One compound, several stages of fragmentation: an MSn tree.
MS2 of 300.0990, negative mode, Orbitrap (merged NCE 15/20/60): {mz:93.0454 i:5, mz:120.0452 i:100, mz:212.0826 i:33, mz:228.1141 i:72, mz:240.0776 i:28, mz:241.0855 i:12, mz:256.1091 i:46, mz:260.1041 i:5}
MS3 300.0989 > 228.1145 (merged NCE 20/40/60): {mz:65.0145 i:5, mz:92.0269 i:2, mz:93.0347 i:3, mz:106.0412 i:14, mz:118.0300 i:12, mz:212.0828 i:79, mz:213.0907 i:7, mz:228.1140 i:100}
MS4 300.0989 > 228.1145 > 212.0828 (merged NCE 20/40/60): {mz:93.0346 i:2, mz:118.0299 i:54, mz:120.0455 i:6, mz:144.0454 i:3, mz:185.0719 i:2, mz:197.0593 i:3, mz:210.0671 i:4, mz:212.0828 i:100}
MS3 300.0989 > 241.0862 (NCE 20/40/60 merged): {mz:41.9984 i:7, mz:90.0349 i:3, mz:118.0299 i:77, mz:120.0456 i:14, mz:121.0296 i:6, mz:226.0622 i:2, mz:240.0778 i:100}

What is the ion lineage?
C15H14N3O4- -(C2O3)-> C13H14N3O- -(CH4)-> C12H10N3O-
adduct: [M-H]-
formula: C15H15N3O4
smiles: COc1ccc(C(NC(=O)c2cc(C)ncn2)C(=O)O)cc1
